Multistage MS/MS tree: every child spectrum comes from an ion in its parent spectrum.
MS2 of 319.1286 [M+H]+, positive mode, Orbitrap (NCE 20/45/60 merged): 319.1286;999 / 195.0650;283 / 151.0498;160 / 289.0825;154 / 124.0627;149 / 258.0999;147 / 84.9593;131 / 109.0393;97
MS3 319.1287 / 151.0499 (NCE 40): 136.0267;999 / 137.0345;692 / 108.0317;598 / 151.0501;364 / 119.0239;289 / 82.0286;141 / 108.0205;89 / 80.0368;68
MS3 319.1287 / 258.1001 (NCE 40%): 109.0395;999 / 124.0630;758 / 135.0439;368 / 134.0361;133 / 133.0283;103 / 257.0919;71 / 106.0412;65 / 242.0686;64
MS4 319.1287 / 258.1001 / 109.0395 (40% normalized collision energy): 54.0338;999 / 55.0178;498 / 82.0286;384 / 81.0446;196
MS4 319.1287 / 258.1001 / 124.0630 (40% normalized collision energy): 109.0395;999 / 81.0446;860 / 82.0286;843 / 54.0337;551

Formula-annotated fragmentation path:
C16H19N2O5+, minus C9H12O3 gives C7H7N2O2+
C16H19N2O5+, minus C2H5O2 gives C14H14N2O3+, minus C9H9O2 gives C5H5N2O+
C16H19N2O5+, minus C2H5O2 gives C14H14N2O3+, minus C8H6O2 gives C6H8N2O+
{"formula": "C16H18N2O5", "smiles": "COc1ccc(NC(=O)c2cc(OC)c(OC)c(OC)c2)cn1"}
